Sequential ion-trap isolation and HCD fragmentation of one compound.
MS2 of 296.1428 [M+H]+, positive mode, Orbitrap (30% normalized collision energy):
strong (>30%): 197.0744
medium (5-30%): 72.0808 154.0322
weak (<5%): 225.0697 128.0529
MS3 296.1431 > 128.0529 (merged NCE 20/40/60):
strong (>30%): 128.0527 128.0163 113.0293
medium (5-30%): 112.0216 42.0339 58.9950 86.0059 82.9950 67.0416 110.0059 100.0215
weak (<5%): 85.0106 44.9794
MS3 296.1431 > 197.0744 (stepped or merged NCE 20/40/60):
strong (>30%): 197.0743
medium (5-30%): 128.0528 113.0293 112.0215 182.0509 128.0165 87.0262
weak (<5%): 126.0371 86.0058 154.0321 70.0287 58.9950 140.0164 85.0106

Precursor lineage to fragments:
C14H22N3O2S+ -(C8H12N2O2)-> C6H10NS+
C14H22N3O2S+ -(C5H9NO)-> C9H13N2OS+
Formula	C14H21N3O2S
Smiles	CC(NC(=O)c1cnc(C(C)C)s1)C(=O)N1CCCC1
